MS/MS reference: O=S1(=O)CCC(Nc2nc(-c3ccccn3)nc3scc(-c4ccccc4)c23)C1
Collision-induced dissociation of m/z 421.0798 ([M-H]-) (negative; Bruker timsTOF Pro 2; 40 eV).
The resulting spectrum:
mass/charge  I(rel)  annotation
63.963  0.31  O2S-
78.986  0.44  CH3O2S-
252.059  0.06  C14H10N3S-
302.077  0.35  C18H12N3S-
303.071  1.00  C17H11N4S-
304.081  0.06
329.088  0.91  C19H13N4S-
357.121  0.11  C21H17N4S-
CCS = 200.0
